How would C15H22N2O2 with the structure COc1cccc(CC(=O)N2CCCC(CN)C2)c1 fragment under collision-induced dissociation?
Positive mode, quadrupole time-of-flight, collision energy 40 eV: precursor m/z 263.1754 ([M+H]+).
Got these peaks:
77.039 (4, C6H5+), 91.055 (16, C7H7+), 98.097 (39, C6H12N+), 106.042 (2, C7H6O+), 115.123 (10, C6H15N2+), 121.065 (100, C8H9O+)
